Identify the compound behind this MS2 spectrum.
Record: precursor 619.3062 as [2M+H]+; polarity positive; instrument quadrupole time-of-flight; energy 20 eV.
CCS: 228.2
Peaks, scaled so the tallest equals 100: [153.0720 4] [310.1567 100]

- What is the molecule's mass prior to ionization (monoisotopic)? 309.1489
- Fragmentation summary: 310.1567 C15H21FN3O3+
- Fragment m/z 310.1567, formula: C15H21FN3O3+
- Give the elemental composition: C15H20FN3O3
- RDB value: 7
- Putative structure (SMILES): CCOc1ccc(CNC(=O)NC2CC(=O)N(C)C2)cc1F
